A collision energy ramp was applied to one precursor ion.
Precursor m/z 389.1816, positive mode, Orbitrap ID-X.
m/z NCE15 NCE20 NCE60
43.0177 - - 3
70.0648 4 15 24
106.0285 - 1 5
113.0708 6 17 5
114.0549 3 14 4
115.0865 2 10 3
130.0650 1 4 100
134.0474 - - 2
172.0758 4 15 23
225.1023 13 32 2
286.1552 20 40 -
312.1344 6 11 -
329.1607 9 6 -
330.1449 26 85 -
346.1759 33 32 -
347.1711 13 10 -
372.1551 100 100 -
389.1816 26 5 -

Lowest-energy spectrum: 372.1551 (C19H22N3O5+) on top. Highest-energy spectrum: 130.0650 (C9H8N+) on top.
Question: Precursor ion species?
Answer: [M+H]+
Question: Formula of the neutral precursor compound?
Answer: C19H24N4O5
Question: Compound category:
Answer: Amino acids, peptides, and analogues
Question: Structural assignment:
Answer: CC(=O)c1cn(CCC(=O)NC(CCCNC(N)=O)C(=O)O)c2ccccc12
